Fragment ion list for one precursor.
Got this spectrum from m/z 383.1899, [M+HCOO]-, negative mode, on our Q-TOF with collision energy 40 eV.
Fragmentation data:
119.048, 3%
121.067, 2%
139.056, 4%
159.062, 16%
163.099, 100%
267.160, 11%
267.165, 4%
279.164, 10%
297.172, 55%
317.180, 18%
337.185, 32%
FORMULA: C17H24F2N4O
SMILES: C1CCCN1c1cc(NCC2(CO)CC3(CC(F)(F)C3)C2)ncn1
NAME: [6,6-difluoro-2-({[6-(pyrrolidin-1-yl)pyrimidin-4-yl]amino}methyl)spiro[3.3]heptan-2-yl]methanol
